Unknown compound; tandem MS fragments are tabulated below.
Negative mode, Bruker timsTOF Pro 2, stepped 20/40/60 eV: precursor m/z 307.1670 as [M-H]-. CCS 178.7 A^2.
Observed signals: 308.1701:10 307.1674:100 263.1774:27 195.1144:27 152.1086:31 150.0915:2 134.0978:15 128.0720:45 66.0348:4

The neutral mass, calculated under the [M-H]- assumption, is 307.1670 + 1.0073 = 308.1743 Da.
Tolerance 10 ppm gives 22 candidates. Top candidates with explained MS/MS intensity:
C16H24N2O4 +2.2 ppm, 92%
C10H25N6O3P +5.5 ppm, 77%
C9H21FN8O3 +7.2 ppm, 77%
C11H22F2N6O2 -9.6 ppm, 77%
C16H24N2O4 is favoured by the fragmentation data (+2.2 ppm; RDBE 6).
How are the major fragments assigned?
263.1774 C15H23N2O2-, loss of carbon dioxide (CO2)
195.1144 C10H15N2O2-, loss of C6H8O2
152.1086 C9H14NO-, loss of C7H9NO3
134.0978 C9H12N-, loss of C7H11NO4
128.0720 C6H10NO2-, loss of C10H13NO2
Structural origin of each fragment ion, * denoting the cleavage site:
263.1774 *C1CN(C(=O)CCc2ncc(C(C)(C)C)o2)CC1C
195.1144 *N(*)C(=O)CCc1ncc(C(C)(C)C)o1
152.1086 *CCc1ncc(C(C)(C)C)o1
128.0720 *N1CC(C)C(C(=O)O)C1
Identified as rac-(3R,4R)-1-[3-(5-tert-butyl-1,3-oxazol-2-yl)propanoyl]-4-methylpyrrolidine-3-carboxylic acid (C16H24N2O4); SMILES: OC(=O)C1CN(C(=O)CCc2ncc(C(C)(C)C)o2)CC1C
